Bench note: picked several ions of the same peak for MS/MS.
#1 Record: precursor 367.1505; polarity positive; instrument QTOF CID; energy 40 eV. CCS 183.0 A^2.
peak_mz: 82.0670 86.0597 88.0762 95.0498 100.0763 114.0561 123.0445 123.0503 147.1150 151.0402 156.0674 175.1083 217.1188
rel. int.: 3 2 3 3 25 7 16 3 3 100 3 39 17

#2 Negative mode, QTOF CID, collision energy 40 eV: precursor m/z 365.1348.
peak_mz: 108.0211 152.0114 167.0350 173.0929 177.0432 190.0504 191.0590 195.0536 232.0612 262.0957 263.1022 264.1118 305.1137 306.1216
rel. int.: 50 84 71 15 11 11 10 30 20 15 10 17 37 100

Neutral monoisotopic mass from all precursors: 366.1432 from 367.1505 as [M+H]+, 366.1421 from 365.1348 as [M-H]-.
{"formula": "C17H22N2O7", "fragments": "from the [M+H]+ precursor, 217.1188 C9H17N2O4+, 175.1083 C7H15N2O3+, 151.0402 C8H7O3+, 123.0445 C7H7O2+, 100.0763 C5H10NO+", "smiles": "COc1ccc(O)c(C(=O)N2CCOC(CN(CC(=O)O)C(C)=O)C2)c1"}
